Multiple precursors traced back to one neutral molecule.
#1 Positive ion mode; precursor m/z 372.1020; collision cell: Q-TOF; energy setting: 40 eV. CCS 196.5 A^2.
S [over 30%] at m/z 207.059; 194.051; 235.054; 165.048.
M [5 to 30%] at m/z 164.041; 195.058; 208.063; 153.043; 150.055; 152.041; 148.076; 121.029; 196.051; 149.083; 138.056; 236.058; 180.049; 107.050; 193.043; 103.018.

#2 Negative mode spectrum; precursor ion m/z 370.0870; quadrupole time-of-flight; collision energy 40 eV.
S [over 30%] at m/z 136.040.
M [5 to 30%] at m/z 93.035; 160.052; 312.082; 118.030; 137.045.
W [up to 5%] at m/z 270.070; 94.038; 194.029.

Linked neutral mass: 371.0947 from 372.1020 as [M+H]+; 371.0943 from 370.0870 as [M-H]-
{"formula": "C18H17N3O4S", "fragments": "from the [M+H]+ precursor, 235.054 C11H11N2O2S+, 207.059 C10H11N2OS+, 194.051 C9H10N2OS+, 165.048 C8H9N2S+, 164.041 C8H8N2S+", "smiles": "Cc1cc(-c2csc(NC(=O)COc3ccc(C(N)=O)cc3)n2)c(C)o1"}
